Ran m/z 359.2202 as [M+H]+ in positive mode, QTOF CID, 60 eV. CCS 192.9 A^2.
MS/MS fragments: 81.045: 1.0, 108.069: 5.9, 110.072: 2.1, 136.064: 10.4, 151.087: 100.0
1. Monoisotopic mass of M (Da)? 358.2117
2. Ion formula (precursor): C18H27N6O2+
3. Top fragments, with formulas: 151.087 C8H11N2O+, 108.069 C6H8N2+
4. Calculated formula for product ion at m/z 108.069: C6H8N2+
5. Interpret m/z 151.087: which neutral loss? C10H16N4O
6. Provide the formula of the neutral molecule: C18H26N6O2
7. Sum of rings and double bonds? 9
8. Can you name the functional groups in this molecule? amide; methoxy; pyrrolidine; pyrazole
9. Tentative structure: C1(OC)CC(c2nnc3n2CCC3)N(C(=O)c2cc(C(C)C)n(C)n2)C1
